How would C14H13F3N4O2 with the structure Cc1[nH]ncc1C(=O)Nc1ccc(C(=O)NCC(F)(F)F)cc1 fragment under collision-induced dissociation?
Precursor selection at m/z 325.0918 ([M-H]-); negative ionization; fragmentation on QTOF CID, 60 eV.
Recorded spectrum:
{"moz": [81.047, 92.051, 103.995, 117.045, 129.046, 157.041, 176.039, 177.047],
 "rel": [0.31, 1.00, 0.04, 0.06, 0.55, 0.19, 0.04, 0.10],
 "assignment": ["", "C6H6N-", "C3F2NO-", "C7H5N2-", "C8H5N2-", "C9H5N2O-", "C9H5FN2O-", "C9H6FN2O-"]}
CCS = 179.4
